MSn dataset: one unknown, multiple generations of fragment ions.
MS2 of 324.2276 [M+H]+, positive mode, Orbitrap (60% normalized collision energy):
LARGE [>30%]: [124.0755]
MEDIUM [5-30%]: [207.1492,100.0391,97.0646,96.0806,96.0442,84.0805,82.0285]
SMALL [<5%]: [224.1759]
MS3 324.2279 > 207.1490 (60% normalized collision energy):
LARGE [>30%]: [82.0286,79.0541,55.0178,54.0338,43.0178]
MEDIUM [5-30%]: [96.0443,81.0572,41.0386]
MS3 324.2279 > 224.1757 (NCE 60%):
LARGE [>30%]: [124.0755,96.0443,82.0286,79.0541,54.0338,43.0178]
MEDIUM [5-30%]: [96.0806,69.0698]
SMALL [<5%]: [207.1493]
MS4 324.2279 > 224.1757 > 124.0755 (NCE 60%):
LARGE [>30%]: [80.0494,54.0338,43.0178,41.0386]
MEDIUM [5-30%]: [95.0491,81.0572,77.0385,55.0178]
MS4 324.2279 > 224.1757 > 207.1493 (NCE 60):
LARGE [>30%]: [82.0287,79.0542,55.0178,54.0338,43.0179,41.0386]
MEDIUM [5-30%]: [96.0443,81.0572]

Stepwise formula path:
C17H30N3O3+ -(C5H11NO2)-> C12H19N2O+
C17H30N3O3+ -(C5H8O2)-> C12H22N3O+ -(C5H12N2)-> C7H10NO+
C17H30N3O3+ -(C5H8O2)-> C12H22N3O+ -(H3N)-> C12H19N2O+
Q: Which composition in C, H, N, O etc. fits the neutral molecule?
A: C17H29N3O3
Q: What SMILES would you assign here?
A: C1CC(NC(=O)OC(C)(C)C)CCN1Cc1ncoc1C(C)C
Q: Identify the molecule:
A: tert-butyl N-(1-{[5-(propan-2-yl)-1,3-oxazol-4-yl]methyl}piperidin-4-yl)carbamate
